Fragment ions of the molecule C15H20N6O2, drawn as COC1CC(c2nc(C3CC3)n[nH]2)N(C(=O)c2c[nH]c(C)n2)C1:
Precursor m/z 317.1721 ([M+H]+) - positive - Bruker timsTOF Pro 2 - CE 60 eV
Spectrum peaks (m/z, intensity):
**> 30 %** 109.040, 110.072
**5–30 %** 68.050, 78.034, 81.045, 82.040, 136.087, 160.087
**≤ 5 %** 98.097, 100.076, 120.056, 133.076
CCS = 176.7
